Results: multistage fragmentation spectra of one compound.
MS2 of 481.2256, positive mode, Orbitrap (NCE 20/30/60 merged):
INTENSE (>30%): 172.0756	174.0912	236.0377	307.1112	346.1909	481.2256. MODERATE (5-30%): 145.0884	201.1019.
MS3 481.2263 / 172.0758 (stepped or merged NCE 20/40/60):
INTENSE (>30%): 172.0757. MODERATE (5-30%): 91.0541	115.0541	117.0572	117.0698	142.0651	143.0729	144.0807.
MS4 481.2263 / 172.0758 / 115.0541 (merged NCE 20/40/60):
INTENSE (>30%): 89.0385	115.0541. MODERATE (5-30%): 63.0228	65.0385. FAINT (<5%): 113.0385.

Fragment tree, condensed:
C26H33N4O3S+, minus C15H23N3O2S gives C11H10NO+, minus C2H3NO gives C9H7+
ADDUCT	[M+H]+
FORMULA	C26H32N4O3S
NAME	N-[2-(5-METHYL-1H-INDOL-3-YL)ETHYL]-4-(PYRROLIDIN-1-YL)-3-(PYRROLIDINE-1-SULFONYL)BENZAMIDE
SMILES	Cc1ccc2[nH]cc(CCNC(=O)c3ccc(N4CCCC4)c(S(=O)(=O)N4CCCC4)c3)c2c1
